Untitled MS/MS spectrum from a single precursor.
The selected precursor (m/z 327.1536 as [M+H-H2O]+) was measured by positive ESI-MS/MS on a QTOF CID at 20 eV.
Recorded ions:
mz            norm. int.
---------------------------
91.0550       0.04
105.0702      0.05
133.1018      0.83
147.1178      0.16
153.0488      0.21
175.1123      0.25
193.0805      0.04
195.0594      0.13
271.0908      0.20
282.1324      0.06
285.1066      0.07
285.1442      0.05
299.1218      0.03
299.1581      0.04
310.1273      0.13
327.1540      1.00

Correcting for [M+H-H2O]+, the parent compound comes out at 327.1536 + 17.0033 = 344.1569 Da.
Searched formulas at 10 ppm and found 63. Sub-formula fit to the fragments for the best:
C10H26FN6O2PS +2.7 ppm, 93%
C19H24N2O2S +3.0 ppm, 100%
C18H26ClFO3 +4.2 ppm, 90%
C9H22F2N8O2S +4.2 ppm, 87%
The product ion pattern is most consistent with C19H24N2O2S (mass error +3.0 ppm, RDBE 9).
So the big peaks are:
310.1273 C19H20NOS+, loss of ammonia (H3N)
271.0908 C15H15N2OS+, loss of C4H8
195.0594 C9H11N2OS+, loss of C10H12
175.1123 C12H15O+, loss of C7H8N2S
153.0488 C7H9N2S+, loss of C12H14O
147.1178 C11H15+, loss of C8H8N2OS
133.1018 C10H13+, loss of C9H10N2OS
The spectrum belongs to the C19H24N2O2S compound CCc1cc(C#N)c(NC(=O)CC23CC4CC(CC(O)(C4)C2)C3)s1.
Can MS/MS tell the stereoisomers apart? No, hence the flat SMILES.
